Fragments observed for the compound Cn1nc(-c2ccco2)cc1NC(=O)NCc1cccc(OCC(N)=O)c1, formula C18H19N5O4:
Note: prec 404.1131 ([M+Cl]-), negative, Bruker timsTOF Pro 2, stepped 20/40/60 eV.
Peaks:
404.1118 10
368.1357 82
205.0619 100
162.0677 45
148.0404 7
147.0563 34
147.0440 18
CCS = 275.0
